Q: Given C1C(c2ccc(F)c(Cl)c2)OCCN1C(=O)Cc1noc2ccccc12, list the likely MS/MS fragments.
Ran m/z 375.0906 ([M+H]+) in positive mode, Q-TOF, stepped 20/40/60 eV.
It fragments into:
77.039 0.14
132.045 0.53
143.007 0.12 C7H5ClF+
146.054 0.12 C10H7F+
148.057 0.17 C9H7FN+
160.041 0.20
198.049 0.37 C10H10ClFN+
203.082 0.73
204.074 0.16
216.059 0.68 C10H12ClFNO+
357.081 0.42 C19H15ClFN2O2+
375.091 1.00 C19H17ClFN2O3+
CCS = 187.7
